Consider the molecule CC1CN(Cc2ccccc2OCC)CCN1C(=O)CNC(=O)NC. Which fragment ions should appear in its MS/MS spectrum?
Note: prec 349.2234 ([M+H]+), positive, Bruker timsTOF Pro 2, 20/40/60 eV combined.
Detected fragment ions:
S [30-100%] | 91.0548 [C7H7+]	135.0810 [C9H11O+]
M [5-30%] | 107.0498 [C7H7O+]	107.0861 [C8H11+]	249.1241	292.2026 [C16H26N3O2+]	318.1819 [C17H24N3O3+]	349.2241 [C18H29N4O3+]
CCS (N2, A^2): 182.5
